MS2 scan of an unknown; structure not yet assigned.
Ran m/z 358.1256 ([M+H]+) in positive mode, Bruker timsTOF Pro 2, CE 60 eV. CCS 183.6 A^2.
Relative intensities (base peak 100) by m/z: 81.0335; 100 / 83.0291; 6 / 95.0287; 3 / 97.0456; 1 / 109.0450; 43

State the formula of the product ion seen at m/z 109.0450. C7H6F+. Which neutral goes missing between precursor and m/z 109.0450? C13H12FNO3. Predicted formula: C20H17F2NO3. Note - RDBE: 12. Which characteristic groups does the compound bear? amide, benzene ring, furan, aryl fluoride. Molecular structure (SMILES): o1cccc1CN(Cc1ccc(F)cc1)C(=O)COc1ccc(F)cc1. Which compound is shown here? 2-(4-fluorophenoxy)-N-[(4-fluorophenyl)methyl]-N-[(furan-2-yl)methyl]acetamide.
